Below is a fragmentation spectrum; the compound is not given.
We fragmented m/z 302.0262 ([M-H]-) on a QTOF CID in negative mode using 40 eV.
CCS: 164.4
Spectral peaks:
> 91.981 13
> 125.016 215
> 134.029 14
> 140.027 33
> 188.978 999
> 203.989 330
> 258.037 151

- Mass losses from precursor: CO2 (carbon dioxide) to 258.037
- Formula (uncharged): C12H14ClNO4S
- Compound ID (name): 1-(5-chloro-2-methylbenzenesulfonyl)pyrrolidine-3-carboxylic acid
- Deduced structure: Cc1ccc(Cl)cc1S(=O)(=O)N1CCC(C(=O)O)C1
